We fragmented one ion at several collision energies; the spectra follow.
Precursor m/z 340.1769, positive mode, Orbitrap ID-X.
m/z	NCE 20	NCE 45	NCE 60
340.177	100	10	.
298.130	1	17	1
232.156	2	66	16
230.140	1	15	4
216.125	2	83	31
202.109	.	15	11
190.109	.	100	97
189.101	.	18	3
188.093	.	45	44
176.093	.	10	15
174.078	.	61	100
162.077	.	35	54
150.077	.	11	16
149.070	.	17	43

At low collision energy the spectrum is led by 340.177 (C18H22N5O2+); at high energy, 174.078 (C8H8N5+) takes over.
ADDUCT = [M+H]+
FORMULA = C18H21N5O2
SMILES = CCCN(CC1COc2ccccc2O1)c1ncnc2c1ncn2C
